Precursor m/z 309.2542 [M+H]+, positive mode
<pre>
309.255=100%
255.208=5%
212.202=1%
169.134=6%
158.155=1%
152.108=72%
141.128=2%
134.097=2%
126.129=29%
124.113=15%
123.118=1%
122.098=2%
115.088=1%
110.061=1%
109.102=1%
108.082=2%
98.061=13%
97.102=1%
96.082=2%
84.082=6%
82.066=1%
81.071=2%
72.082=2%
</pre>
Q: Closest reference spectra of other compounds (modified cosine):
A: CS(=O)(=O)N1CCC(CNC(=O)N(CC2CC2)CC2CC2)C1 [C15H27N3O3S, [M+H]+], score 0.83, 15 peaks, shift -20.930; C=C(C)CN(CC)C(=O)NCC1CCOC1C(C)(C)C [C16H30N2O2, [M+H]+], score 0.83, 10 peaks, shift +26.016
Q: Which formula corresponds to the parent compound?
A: C18H32N2O2
Q: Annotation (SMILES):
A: CC(C)(CNC(=O)N(CC1CC1)C1CCC1)C1CCOCC1
Q: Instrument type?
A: Bruker timsTOF Pro 2
Q: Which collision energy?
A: 20/40/60 eV combined
Q: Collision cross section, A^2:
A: 176.7
